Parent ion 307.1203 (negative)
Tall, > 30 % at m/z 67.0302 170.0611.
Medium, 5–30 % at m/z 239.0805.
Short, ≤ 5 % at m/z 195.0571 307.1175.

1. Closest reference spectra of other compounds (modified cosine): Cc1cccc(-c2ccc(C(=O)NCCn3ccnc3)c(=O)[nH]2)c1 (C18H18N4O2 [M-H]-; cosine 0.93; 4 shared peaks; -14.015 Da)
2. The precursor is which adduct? [M-H]-
3. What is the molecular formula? C17H16N4O2
4. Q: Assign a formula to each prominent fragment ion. 239.0805 C14H11N2O2-; 170.0611 C11H8NO-; 67.0302 C3H3N2-
5. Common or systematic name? N-[2-(1H-imidazol-1-yl)ethyl]-2-oxo-6-phenyl-1,2-dihydropyridine-3-carboxamide
6. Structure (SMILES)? c1cccc(-c2ccc(C(=O)NCCn3ccnc3)c(=O)[nH]2)c1
7. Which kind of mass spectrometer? Bruker timsTOF Pro 2
8. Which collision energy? 40 eV
9. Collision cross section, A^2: 179.8
